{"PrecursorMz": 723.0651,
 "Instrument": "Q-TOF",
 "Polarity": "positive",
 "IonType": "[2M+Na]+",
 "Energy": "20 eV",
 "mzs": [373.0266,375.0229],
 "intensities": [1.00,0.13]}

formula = C13H13F3N2O2S2
